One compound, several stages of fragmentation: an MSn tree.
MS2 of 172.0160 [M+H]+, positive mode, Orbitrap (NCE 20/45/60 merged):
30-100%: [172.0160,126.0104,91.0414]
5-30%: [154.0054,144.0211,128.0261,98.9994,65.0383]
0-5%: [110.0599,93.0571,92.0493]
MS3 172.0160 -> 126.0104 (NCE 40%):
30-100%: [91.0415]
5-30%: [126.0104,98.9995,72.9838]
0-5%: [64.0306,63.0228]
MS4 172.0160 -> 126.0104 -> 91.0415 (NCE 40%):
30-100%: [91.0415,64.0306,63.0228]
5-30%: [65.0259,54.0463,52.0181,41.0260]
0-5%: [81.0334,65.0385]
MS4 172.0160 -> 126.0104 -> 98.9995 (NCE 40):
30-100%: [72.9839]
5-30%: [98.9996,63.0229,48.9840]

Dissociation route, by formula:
C7H7ClNO2+ -(CH2O2)-> C6H5ClN+ -(Cl)-> C6H5N+
C7H7ClNO2+ -(CH2O2)-> C6H5ClN+ -(CHN)-> C5H4Cl+
Q: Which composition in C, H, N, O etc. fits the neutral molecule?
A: C7H6ClNO2
Q: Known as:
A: 5-Chloro-4-methylnicotinic acid
Q: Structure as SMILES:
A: Cc1c(Cl)cncc1C(=O)O
